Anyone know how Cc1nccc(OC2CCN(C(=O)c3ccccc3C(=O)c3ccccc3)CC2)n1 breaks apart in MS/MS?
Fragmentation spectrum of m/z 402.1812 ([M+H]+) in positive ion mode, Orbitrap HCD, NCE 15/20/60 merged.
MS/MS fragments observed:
data <- data.frame(mass_to_charge = c(292.1336, 209.0596, 153.0698, 152.0622, 111.0551),
  i = c(8, 100, 10, 3, 5),
  ann = c("C19H18NO2+", "C14H9O2+", "C12H9+", "C12H8+", "C5H7N2O+"))
